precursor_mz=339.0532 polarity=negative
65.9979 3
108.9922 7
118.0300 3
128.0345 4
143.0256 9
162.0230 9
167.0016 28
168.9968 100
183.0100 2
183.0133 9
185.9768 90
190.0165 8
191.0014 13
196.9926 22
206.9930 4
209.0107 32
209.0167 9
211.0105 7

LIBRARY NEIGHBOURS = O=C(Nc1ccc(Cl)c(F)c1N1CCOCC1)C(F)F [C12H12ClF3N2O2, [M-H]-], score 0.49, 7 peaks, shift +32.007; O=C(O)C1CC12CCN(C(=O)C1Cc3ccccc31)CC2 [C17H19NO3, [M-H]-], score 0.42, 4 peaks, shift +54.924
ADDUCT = [M-H]-
FORMULA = C13H13ClF4N2O2
SMILES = O=C(CC(F)(F)F)Nc1ccc(Cl)c(F)c1N1CCOCC1
INSTRUMENT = Bruker timsTOF Pro 2
COLLISION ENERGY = 60 eV
CCS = 167.2
